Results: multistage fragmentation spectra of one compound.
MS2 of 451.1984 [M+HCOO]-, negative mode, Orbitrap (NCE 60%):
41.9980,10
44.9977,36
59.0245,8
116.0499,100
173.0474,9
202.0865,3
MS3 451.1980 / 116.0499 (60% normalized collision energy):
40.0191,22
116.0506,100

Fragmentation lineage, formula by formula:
C24H27N4O5-, minus C16H21N3O5 gives C8H6N-
FORMULA: C23H26N4O3
SMILES: CCOc1ccc(N2CC(NC(=O)NCCn3ccc4ccccc43)CC2=O)cc1
